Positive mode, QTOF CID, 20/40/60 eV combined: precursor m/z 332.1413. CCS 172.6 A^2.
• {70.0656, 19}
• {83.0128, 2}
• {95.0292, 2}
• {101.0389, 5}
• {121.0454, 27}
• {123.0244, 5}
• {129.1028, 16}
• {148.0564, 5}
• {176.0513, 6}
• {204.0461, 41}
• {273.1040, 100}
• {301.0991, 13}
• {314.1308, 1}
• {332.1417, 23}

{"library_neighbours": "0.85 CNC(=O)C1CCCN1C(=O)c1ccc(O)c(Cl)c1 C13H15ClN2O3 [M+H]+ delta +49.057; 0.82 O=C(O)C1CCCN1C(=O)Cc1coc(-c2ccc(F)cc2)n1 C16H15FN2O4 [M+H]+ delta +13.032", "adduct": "[M+H]+", "formula": "C17H18FN3O3", "precursor_ion": "C17H19FN3O3+", "fragments": "301.0991 C16H14FN2O3+, 273.1040 C15H14FN2O2+, 204.0461 C11H7FNO2+, 176.0513 C10H7FNO+, 148.0564 C9H7FN+, 129.1028 C6H13N2O+, 70.0656 C4H8N+", "smiles": "CNC(=O)C1CCCN1C(=O)Cc1coc(-c2ccc(F)cc2)n1", "name": "1-{2-[2-(4-fluorophenyl)-1,3-oxazol-4-yl]acetyl}-N-methylpyrrolidine-2-carboxamide"}
